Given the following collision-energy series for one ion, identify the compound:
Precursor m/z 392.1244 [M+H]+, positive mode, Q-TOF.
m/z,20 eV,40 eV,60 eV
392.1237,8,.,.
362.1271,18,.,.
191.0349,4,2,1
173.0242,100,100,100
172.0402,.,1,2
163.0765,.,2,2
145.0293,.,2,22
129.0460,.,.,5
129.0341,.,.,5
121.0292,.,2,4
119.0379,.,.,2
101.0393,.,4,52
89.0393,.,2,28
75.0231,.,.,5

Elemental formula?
C21H17N3O5
What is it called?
2-oxo-N-[4-(4-propoxyphenyl)-1,2,5-oxadiazol-3-yl]-2H-chromene-3-carboxamide
Top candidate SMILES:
CCCOc1ccc(-c2nonc2NC(=O)c2cc3ccccc3oc2=O)cc1
